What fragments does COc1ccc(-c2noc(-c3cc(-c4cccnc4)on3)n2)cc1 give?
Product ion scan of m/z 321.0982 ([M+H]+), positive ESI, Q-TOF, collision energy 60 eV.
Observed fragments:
peak_mz = np.array([147.056,77.039,92.026,95.050,92.050,79.042,78.035,78.047])
relInt = np.array([1.00,0.25,0.16,0.10,0.09,0.08,0.06,0.04])
label = ["C8H7N2O+","C6H5+","C4H2N3+","C6H7O+","","C5H5N+","C5H4N+","C6H6+"]
CCS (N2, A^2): 191.0
